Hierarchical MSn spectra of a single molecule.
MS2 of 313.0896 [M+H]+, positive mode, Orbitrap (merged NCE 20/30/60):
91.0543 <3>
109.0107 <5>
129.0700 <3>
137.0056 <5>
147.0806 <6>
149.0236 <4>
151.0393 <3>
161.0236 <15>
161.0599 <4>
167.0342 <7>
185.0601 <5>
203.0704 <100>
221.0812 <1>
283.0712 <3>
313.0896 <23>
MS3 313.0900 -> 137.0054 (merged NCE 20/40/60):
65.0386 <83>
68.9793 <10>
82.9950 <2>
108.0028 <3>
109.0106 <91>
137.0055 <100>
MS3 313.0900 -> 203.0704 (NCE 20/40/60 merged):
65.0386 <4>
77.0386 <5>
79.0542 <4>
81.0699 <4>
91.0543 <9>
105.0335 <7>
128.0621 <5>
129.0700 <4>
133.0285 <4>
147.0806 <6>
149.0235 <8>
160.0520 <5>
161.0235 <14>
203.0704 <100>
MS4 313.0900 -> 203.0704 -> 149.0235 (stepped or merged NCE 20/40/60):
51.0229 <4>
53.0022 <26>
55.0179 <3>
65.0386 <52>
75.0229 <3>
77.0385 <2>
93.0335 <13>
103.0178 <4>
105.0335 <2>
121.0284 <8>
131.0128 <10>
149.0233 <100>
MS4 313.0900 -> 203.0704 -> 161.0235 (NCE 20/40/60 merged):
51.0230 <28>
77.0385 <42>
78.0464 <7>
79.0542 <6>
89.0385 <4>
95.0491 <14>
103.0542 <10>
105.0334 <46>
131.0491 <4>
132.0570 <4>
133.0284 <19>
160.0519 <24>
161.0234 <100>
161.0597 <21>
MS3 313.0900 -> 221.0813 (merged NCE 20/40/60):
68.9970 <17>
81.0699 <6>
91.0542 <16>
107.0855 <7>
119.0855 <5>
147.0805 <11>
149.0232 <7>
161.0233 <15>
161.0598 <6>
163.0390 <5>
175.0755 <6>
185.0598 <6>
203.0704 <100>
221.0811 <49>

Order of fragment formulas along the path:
C18H17O3S+ -(C11H12O2)-> C7H5OS+
C18H17O3S+ -(C6H6S)-> C12H11O3+ -(C4H6)-> C8H5O3+
C18H17O3S+ -(C6H6S)-> C12H11O3+ -(C3H6)-> C9H5O3+
- Determine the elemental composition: C18H16O3S
- In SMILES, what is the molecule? CC1(C)C=Cc2c(ccc(C(=O)C=Cc3cccs3)c2O)O1
- Putative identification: SYP-5
